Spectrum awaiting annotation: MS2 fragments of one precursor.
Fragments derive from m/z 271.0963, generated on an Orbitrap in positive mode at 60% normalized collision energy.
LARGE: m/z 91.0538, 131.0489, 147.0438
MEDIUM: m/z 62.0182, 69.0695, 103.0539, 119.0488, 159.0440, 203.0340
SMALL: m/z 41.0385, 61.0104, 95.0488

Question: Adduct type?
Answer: [M+H]+
Question: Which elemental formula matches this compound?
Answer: C16H14O4
Question: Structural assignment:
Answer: CC(C)=CCOc1c2ccoc2cc2oc(=O)ccc12
Question: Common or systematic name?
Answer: Isoimperatorin
